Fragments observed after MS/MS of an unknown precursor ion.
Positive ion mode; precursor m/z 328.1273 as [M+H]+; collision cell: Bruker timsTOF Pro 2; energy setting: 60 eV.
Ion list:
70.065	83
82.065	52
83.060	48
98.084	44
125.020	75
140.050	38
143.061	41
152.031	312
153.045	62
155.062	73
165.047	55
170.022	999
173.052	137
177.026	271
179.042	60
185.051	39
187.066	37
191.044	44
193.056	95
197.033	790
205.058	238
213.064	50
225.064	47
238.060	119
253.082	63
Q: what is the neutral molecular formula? C15H16F3N3O2. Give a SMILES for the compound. COCC(=O)N1CCN(c2ccc(C#N)cc2C(F)(F)F)CC1. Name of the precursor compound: 4-[4-(2-methoxyacetyl)piperazin-1-yl]-3-(trifluoromethyl)benzonitrile.
